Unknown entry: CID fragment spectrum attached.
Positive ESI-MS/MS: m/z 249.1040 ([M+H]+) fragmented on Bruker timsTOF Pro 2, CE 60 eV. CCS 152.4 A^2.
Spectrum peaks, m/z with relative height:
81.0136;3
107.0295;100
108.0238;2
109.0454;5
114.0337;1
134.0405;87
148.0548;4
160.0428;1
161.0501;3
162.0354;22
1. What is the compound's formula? C13H13FN2O2
2. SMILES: O=C(NC1CCOC1)c1c[nH]c2cc(F)ccc12
